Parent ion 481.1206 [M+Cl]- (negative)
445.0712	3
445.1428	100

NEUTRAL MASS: 446.1521
FORMULA: C22H24ClFN4O3
CLASS: Organoheterocyclic compounds > Diazanaphthalenes > Benzodiazines
SMILES: COc1cc2ncnc(Nc3ccc(F)c(Cl)c3)c2cc1OCCCN1CCOCC1
NAME: Gefitinib
INSTRUMENT: Orbitrap ID-X
COLLISION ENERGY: NCE 20%
